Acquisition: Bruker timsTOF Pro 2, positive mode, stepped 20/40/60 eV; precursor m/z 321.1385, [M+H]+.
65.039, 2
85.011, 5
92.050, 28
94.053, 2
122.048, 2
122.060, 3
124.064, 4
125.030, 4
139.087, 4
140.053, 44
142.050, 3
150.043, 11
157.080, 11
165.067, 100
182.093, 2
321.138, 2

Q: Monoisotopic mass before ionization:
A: 320.1307
Q: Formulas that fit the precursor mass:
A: C15H20N4O2S (+1.6 ppm), C10H21ClN8S (+4.3 ppm), C8H20F3N6O2P (-7.9 ppm), C15H17FN4O3 (+8.6 ppm), C12H22Cl2N6 (+9.1 ppm); 47 CHNOPSFCl formulas within 10 ppm
Q: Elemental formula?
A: C15H20N4O2S
Q: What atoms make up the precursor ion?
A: C15H21N4O2S+
Q: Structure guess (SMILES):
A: CCc1nc(C(C)NC(=O)Nc2nc(C)ccc2OC)cs1
